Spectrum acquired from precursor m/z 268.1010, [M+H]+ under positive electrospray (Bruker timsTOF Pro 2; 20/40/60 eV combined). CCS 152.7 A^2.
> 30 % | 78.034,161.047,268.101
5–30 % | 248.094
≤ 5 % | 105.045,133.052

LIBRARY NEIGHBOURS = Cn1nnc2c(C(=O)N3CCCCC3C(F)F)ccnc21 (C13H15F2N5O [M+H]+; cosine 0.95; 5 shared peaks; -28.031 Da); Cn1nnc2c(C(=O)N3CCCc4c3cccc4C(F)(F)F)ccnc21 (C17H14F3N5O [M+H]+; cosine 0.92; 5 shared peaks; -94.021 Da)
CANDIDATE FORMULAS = C11H11F2N5O (+2.1 ppm), C9H16F2N3O2P (-4.1 ppm), C11H14FN5S (-6.3 ppm); 17 CHNOPSFCl formulas within 10 ppm
FORMULA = C11H11F2N5O
FRAGMENTS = 248.094 C11H11FN5O+, 161.047 C7H5N4O+
RDBE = 8
SMILES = Cn1nnc2c(C(=O)N3CCC(F)(F)C3)ccnc21
